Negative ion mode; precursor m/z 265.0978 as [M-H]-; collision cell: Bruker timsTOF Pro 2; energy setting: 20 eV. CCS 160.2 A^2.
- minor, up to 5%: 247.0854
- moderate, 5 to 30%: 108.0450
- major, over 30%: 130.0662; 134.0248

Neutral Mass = 266.1055
Candidate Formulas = C16H14N2O2 (-1.7 ppm), C11H14F4N2O (+3.2 ppm), C10H20Cl2N4 (-5.4 ppm); 21 CHNOPSFCl formulas within 10 ppm
Formula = C16H14N2O2
Smiles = Cc1[nH]c2ccccc2c1C(=O)Nc1ccccc1O
